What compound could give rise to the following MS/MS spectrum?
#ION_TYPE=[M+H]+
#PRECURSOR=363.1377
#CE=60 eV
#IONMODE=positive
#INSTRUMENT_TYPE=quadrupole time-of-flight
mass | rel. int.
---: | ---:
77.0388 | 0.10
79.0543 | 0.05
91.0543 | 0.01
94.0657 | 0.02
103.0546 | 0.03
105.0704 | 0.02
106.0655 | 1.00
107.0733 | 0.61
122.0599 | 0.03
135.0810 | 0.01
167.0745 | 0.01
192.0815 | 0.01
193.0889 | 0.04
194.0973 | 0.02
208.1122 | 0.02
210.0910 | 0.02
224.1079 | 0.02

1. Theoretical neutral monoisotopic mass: 362.1300
2. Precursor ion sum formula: C18H23N2O4S+
3. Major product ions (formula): 107.0733 C7H9N+, 106.0655 C7H8N+, 103.0546 C8H7+, 79.0543 C6H7+, 77.0388 C6H5+
4. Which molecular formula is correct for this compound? C18H22N2O4S
5. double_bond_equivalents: 9
6. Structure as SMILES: COc1ccc(CCNC(C)=O)cc1S(=O)(=O)N(C)c1ccccc1
